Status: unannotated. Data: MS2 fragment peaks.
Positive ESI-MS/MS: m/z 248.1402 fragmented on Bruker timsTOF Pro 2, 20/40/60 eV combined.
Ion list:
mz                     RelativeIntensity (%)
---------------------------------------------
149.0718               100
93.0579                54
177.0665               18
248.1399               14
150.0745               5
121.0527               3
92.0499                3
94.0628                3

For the [M+H]+ case the neutral comes to 248.1402 - 1.0073 = 247.1329 Da.
Mass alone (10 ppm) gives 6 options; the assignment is C13H17N3O2, error +3.4 ppm, RDBE 7.
Here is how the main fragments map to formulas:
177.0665 C9H9N2O2+, loss of pyrrolidine (C4H9N)
149.0718 C8H9N2O+, loss of C5H9NO
121.0527 C7H7NO+, loss of C6H11N2O
93.0579 C6H7N+, loss of C7H11N2O2
92.0499 C6H6N+, loss of C7H12N2O2
Give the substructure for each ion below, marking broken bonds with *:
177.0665 *C(=O)CNC(=O)c1ccnc(C)c1
149.0718 *CNC(=O)c1ccnc(C)c1
121.0527 *C(=O)c1ccnc(C)c1
93.0579 *c1ccnc(C)c1
Note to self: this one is Cc1cc(C(=O)NCC(=O)N2CCCC2)ccn1, C13H17N3O2.
